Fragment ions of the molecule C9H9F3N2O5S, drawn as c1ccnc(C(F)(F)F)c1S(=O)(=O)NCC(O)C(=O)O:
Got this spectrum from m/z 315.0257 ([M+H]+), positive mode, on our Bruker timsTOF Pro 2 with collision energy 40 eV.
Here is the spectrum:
110.0405 100 C6H5FN+
201.0136 47
147.0293 46
186.9972 33 C6H4FN2O2S+
174.0029 28
128.0317 28
103.0293 25
96.0253 24
115.9971 20
78.0338 19 C5H4N+
146.0216 19 C6H3F3N+
117.0461 18
171.9868 16 C6H3FNO2S+
144.0273 15
145.0403 13
185.0015 13
211.9994 13
148.0377 12 C6H5F3N+
169.9919 12
118.0531 11
